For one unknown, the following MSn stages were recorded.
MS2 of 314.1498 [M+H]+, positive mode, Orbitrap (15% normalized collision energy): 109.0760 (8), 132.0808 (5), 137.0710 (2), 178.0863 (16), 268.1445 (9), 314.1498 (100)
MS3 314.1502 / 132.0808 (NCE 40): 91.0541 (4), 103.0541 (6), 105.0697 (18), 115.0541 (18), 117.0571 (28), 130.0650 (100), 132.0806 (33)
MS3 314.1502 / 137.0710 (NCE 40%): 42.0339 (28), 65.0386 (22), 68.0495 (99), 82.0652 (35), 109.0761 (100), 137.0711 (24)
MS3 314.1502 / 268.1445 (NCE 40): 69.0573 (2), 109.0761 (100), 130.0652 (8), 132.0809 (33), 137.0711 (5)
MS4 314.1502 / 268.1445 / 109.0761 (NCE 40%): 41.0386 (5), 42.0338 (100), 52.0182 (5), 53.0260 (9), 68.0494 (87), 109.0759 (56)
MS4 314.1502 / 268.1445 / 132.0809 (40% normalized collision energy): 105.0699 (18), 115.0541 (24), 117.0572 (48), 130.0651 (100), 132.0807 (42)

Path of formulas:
C17H20N3O3+, minus C8H10N2O3 gives C9H10N+
C17H20N3O3+, minus C10H11NO2 gives C7H9N2O+
C17H20N3O3+, minus CH2O2 gives C16H18N3O+, minus C10H9NO gives C6H9N2+
C17H20N3O3+, minus CH2O2 gives C16H18N3O+, minus C7H8N2O gives C9H10N+
FORMULA	C17H19N3O3
SMILES	Cc1n[nH]c(C)c1CC(=O)N1Cc2ccccc2C(C(=O)O)C1
